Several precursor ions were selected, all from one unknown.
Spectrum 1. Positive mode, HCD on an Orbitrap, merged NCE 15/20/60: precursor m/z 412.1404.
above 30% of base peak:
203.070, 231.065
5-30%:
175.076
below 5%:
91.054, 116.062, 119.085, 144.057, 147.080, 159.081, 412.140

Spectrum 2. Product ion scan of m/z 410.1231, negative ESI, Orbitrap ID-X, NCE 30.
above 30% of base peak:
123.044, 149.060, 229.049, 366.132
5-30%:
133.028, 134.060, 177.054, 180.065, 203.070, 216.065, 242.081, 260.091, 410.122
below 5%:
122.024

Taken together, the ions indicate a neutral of 411.1331 from 412.1404 as [M+H]+; 411.1304 from 410.1231 as [M-H]-.
{"formula": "C22H21NO7", "fragments": "from the [M+H]+ precursor, 231.065 C13H11O4+, 203.070 C12H11O3+, 175.076 C11H11O2+", "name": "EiM07-29502", "smiles": "Oc1cc(C)cc2oc(=O)c(CC(=O)NC(Cc3ccc(O)cc3)C(=O)O)c(C)c12"}
